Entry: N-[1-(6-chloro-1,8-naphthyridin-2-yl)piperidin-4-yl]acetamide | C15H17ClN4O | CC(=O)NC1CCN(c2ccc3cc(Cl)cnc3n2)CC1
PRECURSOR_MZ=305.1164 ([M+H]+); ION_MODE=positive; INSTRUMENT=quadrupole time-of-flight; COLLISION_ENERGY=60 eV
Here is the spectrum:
strong (>30%): 192.0326 [C9H7ClN3+] 163.0062 [C8H4ClN2+]
medium (5-30%): 218.0487 [C11H9ClN3+] 204.0326 [C10H7ClN3+] 165.0225 [C8H6ClN2+] 135.9954
weak (<5%): 203.0283 180.0327 [C8H7ClN3+]
